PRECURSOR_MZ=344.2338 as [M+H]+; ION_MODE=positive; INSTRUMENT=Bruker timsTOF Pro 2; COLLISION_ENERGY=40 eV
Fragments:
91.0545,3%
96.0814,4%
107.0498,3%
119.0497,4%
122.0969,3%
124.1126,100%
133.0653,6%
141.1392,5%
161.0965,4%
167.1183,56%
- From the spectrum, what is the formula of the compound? C20H29N3O2
- Compound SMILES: C1CCC2CC(NC(=O)NCc3ccccc3OC3CCC3)CCN12
